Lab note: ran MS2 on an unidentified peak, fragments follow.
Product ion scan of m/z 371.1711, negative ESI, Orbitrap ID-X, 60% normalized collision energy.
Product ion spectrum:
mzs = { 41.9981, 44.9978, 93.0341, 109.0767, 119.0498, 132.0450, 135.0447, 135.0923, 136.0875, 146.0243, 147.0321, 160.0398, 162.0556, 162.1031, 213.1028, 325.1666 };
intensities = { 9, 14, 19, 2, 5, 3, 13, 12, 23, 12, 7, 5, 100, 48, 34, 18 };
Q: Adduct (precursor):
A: [M+HCOO]-
Q: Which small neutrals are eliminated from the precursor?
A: CH2O2 (formic acid from the adduct) to 325.1666
Q: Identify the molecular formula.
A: C18H22N4O2
Q: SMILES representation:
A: CC(C)c1nccc(N2CCN(C(=O)c3cccc(O)c3)CC2)n1
